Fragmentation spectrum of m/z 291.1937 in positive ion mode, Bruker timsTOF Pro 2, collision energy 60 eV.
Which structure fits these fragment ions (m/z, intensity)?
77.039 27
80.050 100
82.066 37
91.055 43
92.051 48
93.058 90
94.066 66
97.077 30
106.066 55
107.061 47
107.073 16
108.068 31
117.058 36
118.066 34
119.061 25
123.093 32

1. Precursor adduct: [M+H]+
2. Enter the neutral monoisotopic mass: 290.1855
3. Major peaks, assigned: 94.066 C6H8N+; 93.058 C6H7N+; 80.050 C5H6N+
4. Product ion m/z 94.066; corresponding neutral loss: C8H15N5O
5. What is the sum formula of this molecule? C14H22N6O
6. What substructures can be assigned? methoxy, tertiary amine, pyrrolidine, pyrazole
7. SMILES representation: C(Cn1nc(C)cc1C)N1CC(OC)C(c2c[nH]nn2)C1
